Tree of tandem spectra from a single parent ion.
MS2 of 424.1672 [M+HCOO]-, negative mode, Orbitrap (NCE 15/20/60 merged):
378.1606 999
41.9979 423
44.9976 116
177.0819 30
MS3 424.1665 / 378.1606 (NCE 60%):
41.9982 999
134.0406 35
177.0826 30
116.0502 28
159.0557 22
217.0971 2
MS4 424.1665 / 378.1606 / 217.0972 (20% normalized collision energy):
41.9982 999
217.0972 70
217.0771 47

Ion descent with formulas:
C23H23FN3O4-, minus CH2O2 gives C22H21FN3O2-, minus C10H8FN gives C12H13N2O2-
{"formula": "C22H22FN3O2", "class": "Organoheterocyclic compounds > Indoles and derivatives > Indolecarboxylic acids and derivatives", "smiles": "O(C)CCn1cc(C(=O)NCCc2c[nH]c3ccc(F)cc23)c2ccccc21"}
